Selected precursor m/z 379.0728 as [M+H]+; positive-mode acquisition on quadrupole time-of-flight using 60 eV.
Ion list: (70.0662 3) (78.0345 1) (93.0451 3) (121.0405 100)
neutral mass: 378.0650
precursor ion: C17H17Cl2N4O2+
fragments: 121.0405 C6H5N2O+; 93.0451 C5H5N2+
diagnostic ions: 70.0662 = pyrrolinium (proline/pyrrolidine immonium)
formula: C17H16Cl2N4O2
rdbe: 11
groups: amide; urea; benzene ring; pyridine; pyrrolidine; aryl chloride
smiles: C(=O)(Nc1ccncc1)N1CCCC1C(=O)Nc1cc(Cl)cc(Cl)c1
